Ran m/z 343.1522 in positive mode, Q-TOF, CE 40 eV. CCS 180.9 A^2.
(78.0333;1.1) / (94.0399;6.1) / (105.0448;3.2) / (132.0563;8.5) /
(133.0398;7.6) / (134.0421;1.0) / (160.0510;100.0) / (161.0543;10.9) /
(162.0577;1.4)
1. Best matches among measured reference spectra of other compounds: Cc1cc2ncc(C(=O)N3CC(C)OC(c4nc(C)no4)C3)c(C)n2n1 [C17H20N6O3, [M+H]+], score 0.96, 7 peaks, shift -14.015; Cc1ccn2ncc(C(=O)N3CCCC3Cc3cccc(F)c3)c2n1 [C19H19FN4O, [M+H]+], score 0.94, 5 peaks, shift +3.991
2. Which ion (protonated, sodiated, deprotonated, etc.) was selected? [M+H]+
3. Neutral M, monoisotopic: 342.1440
4. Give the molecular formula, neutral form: C16H18N6O3
5. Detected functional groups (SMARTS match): amide, morpholine, pyrazole, pyrimidine
6. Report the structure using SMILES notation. Cc1noc(C2CN(C(=O)c3cn4nccc4nc3C)CC(C)O2)n1
